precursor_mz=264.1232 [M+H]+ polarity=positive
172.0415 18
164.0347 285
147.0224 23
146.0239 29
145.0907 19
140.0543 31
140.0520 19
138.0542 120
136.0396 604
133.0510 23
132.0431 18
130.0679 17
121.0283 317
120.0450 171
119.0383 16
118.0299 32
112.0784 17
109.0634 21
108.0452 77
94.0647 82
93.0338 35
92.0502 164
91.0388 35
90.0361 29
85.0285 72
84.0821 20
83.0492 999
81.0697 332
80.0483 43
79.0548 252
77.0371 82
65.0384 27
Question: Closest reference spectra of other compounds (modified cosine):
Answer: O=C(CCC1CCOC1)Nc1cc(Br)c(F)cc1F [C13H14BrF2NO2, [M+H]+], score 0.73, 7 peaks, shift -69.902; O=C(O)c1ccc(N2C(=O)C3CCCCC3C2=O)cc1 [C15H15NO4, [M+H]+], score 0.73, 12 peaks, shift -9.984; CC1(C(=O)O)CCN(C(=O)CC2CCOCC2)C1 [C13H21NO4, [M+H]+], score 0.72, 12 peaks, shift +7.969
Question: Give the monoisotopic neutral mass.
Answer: 263.1158
Question: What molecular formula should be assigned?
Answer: C14H17NO4
Question: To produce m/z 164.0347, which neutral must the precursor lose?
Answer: C6H12O
Question: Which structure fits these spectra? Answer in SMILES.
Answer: O=C(CCC1CCOC1)Nc1cccc(C(=O)O)c1
Question: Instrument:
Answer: Bruker timsTOF Pro 2
Question: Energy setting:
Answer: 40 eV
Question: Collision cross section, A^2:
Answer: 162.8
